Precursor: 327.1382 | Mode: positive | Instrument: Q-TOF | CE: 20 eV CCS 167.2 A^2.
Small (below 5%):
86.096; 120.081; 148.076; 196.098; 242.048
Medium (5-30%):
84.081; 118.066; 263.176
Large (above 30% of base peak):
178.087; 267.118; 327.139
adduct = [M+H]+
neutral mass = 326.1300
precursor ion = C15H23N2O4S+
fragments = 267.118 C13H19N2O2S+; 178.087 C10H12NO2+; 118.066 C8H8N+; 84.081 C5H10N+
diagnostic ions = 84.081 = tetrahydropyridinium (piperidine type)
formula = C15H22N2O4S
rdbe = 6
groups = ester; methoxy; aniline nitrogen; sulfonamide; benzene ring; piperidine
smiles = N(CC(=O)OC)c1ccc(C)c(S(=O)(=O)N2CCCCC2)c1
